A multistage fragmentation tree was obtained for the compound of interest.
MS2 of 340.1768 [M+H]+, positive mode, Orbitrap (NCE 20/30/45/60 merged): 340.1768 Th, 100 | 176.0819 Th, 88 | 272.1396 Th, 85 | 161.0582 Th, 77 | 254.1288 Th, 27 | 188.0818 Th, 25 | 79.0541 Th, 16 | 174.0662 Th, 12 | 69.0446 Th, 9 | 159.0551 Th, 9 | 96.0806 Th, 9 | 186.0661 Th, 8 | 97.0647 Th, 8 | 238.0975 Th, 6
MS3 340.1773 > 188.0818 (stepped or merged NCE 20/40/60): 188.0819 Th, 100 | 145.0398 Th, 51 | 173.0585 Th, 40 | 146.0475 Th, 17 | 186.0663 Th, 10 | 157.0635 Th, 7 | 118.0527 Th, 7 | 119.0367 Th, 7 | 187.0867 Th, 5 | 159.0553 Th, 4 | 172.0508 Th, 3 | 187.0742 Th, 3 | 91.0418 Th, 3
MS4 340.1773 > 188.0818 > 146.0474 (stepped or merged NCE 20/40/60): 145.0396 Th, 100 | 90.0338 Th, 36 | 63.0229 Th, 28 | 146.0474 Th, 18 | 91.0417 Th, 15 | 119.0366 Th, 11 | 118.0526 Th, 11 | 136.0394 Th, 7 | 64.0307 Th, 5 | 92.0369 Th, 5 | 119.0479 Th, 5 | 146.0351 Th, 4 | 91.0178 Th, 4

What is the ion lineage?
C18H22N5O2+ -(C8H12N2O)-> C10H10N3O+ -(C2H4N)-> C8H6N2O+
FORMULA: C18H21N5O2
SMILES: COc1cccc2c(NC3CC(Cn4ccnc4)CC3O)ncnc12
